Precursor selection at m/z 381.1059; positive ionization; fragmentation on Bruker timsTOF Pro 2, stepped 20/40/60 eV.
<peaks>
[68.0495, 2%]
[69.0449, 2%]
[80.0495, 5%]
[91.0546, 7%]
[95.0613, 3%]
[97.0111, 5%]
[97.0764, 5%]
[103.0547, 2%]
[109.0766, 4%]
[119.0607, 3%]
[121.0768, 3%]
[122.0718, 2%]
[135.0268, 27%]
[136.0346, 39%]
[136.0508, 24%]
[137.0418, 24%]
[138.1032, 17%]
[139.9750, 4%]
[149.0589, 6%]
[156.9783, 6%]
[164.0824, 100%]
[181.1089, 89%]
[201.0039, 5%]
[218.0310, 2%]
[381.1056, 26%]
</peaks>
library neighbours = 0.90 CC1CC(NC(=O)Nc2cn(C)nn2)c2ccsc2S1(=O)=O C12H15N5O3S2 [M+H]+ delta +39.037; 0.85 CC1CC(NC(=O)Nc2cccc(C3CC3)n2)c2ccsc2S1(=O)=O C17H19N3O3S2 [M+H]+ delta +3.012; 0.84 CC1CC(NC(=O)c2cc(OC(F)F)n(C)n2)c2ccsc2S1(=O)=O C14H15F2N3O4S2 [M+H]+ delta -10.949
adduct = [M+H]+
formula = C16H20N4O3S2
groups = sulfone, urea, thiophene, pyrazole
smiles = CC1CC(NC(=O)Nc2cn(C)nc2C2CC2)c2ccsc2S1(=O)=O
